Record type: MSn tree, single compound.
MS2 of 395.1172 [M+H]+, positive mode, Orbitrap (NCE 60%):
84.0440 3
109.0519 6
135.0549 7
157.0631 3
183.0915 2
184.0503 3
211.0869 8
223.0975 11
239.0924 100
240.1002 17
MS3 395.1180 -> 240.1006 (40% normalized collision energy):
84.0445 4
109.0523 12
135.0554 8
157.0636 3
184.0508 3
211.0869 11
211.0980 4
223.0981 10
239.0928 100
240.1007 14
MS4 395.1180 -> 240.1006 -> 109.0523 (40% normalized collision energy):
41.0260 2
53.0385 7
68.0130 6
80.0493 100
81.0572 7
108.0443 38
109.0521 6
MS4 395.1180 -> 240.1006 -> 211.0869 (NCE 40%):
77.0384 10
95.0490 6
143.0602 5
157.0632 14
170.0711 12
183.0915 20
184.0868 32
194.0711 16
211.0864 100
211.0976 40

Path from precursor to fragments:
C20H19N4O3S+ -(C7H7O2S)-> C13H12N4O+ -(HN2)-> C13H11N2O+
1. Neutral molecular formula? C20H18N4O3S
2. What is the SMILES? Cc1ccc(S(=O)(=O)c2c(Nc3ccccc3)[nH]n3c(=O)cc(C)nc23)cc1
